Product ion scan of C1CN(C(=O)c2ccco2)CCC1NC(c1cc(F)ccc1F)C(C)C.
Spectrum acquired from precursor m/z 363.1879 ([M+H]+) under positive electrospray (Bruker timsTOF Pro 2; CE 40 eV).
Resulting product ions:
{95.013, 341};{124.040, 84};{127.036, 1000};{141.051, 75};{178.087, 212}
